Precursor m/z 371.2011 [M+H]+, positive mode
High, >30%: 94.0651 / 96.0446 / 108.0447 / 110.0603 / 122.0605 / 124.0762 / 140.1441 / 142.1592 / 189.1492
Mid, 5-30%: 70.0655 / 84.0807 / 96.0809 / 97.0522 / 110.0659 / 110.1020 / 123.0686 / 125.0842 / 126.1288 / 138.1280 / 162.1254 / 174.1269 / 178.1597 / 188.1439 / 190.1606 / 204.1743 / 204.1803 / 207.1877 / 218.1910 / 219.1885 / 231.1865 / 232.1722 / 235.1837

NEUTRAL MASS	370.1926
FORMULA	C18H30N2O4S
FRAGMENTS	142.1592 C9H20N+; 140.1441 C9H18N+; 124.0762 C7H10NO+; 122.0605 C7H8NO+; 110.0603 C6H8NO+; 108.0447 C6H6NO+; 96.0446 C5H6NO+; 94.0651 C6H8N+
GROUPS	amide, sulfone, piperidine
SMILES	C1(C(=O)N2CC(C)(C)CC(C)(C)C2)CCS(=O)(=O)C12CN(C(C)=O)C2
INSTRUMENT	Bruker timsTOF Pro 2
COLLISION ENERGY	60 eV
CCS	215.0
